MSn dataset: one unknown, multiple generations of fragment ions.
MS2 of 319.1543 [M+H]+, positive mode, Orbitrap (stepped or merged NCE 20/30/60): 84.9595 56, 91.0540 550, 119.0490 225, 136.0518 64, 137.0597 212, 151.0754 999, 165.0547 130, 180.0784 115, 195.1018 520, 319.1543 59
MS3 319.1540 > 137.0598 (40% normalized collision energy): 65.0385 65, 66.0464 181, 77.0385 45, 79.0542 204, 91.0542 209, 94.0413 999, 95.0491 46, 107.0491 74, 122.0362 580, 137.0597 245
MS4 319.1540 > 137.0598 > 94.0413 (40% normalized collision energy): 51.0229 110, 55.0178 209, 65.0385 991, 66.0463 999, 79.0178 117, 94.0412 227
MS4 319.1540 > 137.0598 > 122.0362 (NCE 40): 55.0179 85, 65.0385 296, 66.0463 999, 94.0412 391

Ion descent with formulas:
C18H23O5+ -(C10H14O3)-> C8H9O2+ -(C2H3O)-> C6H6O+
C18H23O5+ -(C10H14O3)-> C8H9O2+ -(CH3)-> C7H6O2+
Q: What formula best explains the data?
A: C18H22O5
Q: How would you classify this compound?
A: Stilbenes
Q: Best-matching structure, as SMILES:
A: COc1ccc(CCc2cc(OC)c(OC)c(OC)c2)cc1O
Q: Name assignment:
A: Erianin
Q: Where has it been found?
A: Dendrobium chrysotoxum, Dendrobium thyrsiflorum, Dendrobium officinale
